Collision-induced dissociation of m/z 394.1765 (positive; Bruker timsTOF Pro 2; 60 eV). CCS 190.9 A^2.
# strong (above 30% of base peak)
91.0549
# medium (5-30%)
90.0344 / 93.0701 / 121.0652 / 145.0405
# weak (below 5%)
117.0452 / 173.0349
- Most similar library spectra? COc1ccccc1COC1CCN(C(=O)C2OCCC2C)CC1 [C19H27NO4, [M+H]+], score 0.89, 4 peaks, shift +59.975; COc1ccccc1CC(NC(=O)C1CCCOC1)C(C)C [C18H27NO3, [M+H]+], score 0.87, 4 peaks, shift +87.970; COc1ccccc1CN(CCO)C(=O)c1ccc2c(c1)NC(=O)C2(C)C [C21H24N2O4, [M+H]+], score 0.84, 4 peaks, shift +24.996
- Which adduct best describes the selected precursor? [M+H]+
- Mass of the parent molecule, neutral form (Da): 393.1689
- Formula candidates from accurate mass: C22H23N3O4 (+0.9 ppm), C23H19N7 (-2.5 ppm), C15H30ClF2NO6 (-9.5 ppm); 99 CHNOPSFCl formulas within 10 ppm
- Best-fit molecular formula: C22H23N3O4
- what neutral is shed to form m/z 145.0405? C14H19NO3
- Top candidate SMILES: COc1ccccc1COC1CCN(C(=O)c2n[nH]c3ccccc3c2=O)CC1
